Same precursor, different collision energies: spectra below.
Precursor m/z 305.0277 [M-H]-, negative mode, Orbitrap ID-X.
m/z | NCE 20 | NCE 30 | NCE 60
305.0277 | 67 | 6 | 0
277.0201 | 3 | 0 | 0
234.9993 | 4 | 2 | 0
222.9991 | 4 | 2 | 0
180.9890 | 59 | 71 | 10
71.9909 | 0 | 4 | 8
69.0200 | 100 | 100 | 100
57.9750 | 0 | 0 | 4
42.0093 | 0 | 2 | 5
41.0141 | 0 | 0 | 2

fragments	69.0200 CHN4-
formula	C11H10N6OS2
smiles	O=C(CCn1cnnn1)Nc1nc(-c2cccs2)cs1
